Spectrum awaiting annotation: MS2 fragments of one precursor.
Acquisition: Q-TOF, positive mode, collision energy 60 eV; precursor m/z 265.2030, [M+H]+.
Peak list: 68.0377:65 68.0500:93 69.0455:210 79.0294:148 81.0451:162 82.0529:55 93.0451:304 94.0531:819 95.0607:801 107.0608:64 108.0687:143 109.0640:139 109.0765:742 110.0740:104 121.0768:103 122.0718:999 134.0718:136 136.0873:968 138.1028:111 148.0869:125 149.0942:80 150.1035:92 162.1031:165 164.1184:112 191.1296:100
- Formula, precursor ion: C14H25N4O+
- For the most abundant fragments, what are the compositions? 136.0873 C7H10N3+, 122.0718 C6H8N3+, 95.0607 C5H7N2+, 94.0531 C5H6N2+, 93.0451 C5H5N2+
- The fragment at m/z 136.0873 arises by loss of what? C7H15NO
- Which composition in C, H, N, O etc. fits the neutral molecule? C14H24N4O
- How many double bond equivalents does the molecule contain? 5
- Which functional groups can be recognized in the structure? methoxy, tertiary amine, aniline nitrogen, piperazine, pyrimidine
- Canonical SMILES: CCC(CN1CCN(c2ccnc(C)n2)CC1)OC
- Exam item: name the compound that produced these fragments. 4-[4-(2-methoxybutyl)piperazin-1-yl]-2-methylpyrimidine
